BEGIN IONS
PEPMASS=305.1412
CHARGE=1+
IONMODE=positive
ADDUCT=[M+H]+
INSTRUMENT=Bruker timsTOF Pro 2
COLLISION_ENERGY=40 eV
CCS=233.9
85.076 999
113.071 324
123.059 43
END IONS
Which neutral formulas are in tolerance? C15H17FN4O2 (+1.2 ppm), C14H24O5S (-1.7 ppm), C7H22ClFN8S (-7.1 ppm); 35 CHNOPSFCl formulas within 10 ppm
Which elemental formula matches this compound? C15H17FN4O2
Formula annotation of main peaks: 123.059 C8H8F+, 113.071 C5H9N2O+, 85.076 C4H9N2+
2D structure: o1nc(Cc2ccc(F)cc2C)nc1CN1CCNC(=O)C1
